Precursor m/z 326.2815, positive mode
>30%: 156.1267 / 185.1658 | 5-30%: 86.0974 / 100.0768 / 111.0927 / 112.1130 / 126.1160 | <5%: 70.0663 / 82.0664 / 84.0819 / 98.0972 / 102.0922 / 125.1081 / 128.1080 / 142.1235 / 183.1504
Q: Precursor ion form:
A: [M+H]+
Q: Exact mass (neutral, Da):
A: 325.2729
Q: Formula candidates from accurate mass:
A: C18H35N3O2 (+4.0 ppm), C13H33F2N7 (-7.2 ppm), C23H35N (-8.4 ppm), C11H32FN9O (+8.7 ppm)
Q: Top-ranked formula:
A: C18H35N3O2
Q: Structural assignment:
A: CCC1CN(CCC(=O)NC2CCCCC2)CCN1CC(C)O
Q: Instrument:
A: Bruker timsTOF Pro 2
Q: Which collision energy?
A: 40 eV
